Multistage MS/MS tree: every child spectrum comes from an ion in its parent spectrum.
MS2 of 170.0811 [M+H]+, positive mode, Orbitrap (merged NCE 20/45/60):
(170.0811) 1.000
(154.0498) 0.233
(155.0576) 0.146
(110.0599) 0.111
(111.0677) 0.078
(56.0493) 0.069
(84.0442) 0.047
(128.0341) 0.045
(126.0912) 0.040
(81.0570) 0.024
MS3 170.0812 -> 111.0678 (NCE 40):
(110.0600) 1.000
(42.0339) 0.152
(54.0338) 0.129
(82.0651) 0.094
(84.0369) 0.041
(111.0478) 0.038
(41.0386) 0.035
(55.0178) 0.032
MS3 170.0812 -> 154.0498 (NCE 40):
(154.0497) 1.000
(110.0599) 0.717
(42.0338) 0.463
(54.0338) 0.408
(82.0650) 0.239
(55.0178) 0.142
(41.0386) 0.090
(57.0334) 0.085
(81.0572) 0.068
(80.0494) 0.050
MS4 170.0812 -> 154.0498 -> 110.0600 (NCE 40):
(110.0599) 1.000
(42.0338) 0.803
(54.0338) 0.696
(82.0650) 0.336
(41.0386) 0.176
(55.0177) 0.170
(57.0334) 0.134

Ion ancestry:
C8H12NO3+ -(C2H3O2)-> C6H9NO+
C8H12NO3+ -(CH4)-> C7H8NO3+ -(CO2)-> C6H8NO+
{"formula": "C8H11NO3", "smiles": "Cc1nc(C(C)C)oc1C(=O)O"}
